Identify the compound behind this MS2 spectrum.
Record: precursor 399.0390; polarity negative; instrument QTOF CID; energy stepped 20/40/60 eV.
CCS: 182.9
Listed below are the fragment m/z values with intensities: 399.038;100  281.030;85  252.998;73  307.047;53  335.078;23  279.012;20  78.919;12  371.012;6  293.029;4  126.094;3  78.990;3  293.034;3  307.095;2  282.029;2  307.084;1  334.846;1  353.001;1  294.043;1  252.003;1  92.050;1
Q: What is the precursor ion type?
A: [M-H]-
Q: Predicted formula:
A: C16H21BrN2O3S
Q: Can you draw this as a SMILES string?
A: C1CC(NC(=O)CN2CCS(=O)(=O)CC2)(c2ccc(Br)cc2)C1
Q: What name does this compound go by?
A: N-[1-(4-bromophenyl)cyclobutyl]-2-(1,1-dioxo-1lambda6-thiomorpholin-4-yl)acetamide
